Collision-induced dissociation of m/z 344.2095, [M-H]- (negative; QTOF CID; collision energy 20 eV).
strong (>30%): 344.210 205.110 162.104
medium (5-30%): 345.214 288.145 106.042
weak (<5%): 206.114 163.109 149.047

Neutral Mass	345.2165
Formula	C18H27N5O2
Groups	amide; nitrile; urea; piperidine
Name	3-(1-tert-butyl-4-cyano-1H-pyrrol-2-yl)-1-[3-oxo-3-(piperidin-1-yl)propyl]urea
Smiles	O=C(NCCC(=O)N1CCCCC1)Nc1cc(C#N)cn1C(C)(C)C
